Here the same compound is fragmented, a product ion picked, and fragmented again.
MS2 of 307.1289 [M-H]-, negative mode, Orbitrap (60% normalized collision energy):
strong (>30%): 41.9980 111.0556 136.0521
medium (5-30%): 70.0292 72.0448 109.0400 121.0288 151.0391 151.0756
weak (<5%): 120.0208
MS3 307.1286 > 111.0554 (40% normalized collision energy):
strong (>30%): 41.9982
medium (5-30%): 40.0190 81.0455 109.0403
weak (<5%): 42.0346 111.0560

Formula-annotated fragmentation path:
C15H19N2O5- -(C10H12O4)-> C5H7N2O-
Formula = C15H20N2O5
Smiles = COc1cc(CN2CCNC(=O)C2CC(=O)O)cc(OC)c1
